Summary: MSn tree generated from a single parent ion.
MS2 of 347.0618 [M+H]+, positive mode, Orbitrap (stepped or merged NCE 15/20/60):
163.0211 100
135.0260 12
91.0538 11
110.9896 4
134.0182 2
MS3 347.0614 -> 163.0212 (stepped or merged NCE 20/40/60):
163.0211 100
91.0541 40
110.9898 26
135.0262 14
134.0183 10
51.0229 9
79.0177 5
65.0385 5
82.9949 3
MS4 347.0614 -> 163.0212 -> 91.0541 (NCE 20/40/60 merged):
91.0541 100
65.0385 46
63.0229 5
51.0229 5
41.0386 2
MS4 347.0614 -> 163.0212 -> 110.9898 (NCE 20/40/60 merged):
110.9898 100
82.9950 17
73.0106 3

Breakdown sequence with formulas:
C17H16ClN2O2S+ -(C8H9ClN2O)-> C9H7OS+ -(C2OS)-> C7H7+
C17H16ClN2O2S+ -(C8H9ClN2O)-> C9H7OS+ -(C4H4)-> C5H3OS+
Question: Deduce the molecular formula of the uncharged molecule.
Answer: C17H15ClN2O2S
Question: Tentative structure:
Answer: c1(-c2ccc(CNC(=O)NCc3ccc(Cl)cc3)o2)ccsc1
